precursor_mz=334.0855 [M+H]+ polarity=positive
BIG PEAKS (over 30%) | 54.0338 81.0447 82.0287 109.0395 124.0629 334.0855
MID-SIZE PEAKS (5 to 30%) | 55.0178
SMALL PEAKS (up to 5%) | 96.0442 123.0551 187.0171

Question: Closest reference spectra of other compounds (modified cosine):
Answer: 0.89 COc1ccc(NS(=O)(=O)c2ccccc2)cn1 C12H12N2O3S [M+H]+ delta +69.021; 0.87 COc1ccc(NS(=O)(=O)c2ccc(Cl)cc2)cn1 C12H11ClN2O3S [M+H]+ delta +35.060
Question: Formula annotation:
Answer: C15H15N3O4S
Question: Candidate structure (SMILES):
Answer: COc1ccc(NS(=O)(=O)c2ccc3c(c2)CC(=O)N3C)cn1
Question: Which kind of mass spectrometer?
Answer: Orbitrap ID-X, MSn scans merged into one pseudo-MS2
Question: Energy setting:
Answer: NCE 20/40/45/60 merged
